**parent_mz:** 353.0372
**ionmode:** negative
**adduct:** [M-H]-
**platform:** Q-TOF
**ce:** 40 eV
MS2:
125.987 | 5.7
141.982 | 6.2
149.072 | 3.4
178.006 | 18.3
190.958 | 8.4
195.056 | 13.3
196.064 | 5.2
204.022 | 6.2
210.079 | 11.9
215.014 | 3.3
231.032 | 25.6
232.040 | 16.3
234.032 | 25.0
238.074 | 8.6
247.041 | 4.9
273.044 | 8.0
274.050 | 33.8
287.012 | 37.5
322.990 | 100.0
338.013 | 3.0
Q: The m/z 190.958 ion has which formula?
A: C6H4ClO3S-
Q: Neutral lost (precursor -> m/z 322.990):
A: C2H6
Q: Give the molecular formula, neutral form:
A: C15H15ClN2O4S
Q: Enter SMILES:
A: COc1cc(S(=O)(=O)Nc2ccc(NC(C)=O)cc2)ccc1Cl
